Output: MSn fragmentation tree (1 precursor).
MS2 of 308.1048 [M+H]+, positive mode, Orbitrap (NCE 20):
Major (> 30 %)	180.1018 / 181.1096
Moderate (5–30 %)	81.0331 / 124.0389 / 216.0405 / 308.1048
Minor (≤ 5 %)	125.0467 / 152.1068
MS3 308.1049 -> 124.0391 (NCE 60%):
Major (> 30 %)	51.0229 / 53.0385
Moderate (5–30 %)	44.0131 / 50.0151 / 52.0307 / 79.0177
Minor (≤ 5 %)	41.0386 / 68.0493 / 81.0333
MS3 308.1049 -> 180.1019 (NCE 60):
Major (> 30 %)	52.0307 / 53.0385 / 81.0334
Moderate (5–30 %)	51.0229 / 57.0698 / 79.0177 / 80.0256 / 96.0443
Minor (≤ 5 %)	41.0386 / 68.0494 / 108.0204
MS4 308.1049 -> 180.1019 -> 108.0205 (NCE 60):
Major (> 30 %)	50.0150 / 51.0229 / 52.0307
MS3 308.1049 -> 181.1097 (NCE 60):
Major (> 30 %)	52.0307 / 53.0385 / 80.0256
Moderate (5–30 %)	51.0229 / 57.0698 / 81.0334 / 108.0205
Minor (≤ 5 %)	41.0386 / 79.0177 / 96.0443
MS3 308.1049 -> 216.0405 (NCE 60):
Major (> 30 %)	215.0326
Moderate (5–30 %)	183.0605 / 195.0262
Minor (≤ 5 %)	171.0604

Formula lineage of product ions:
C16H19ClNO3+ -(C10H13ClO)-> C6H6NO2+
C16H19ClNO3+ -(C6H5ClO)-> C10H14NO2+ -(C4H10N)-> C6H4O2+
C16H19ClNO3+ -(C6H4ClO)-> C10H15NO2+
1. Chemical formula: C16H18ClNO3
2. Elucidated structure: CCC(C)NC(=O)c1ccc(COc2ccc(Cl)cc2)o1
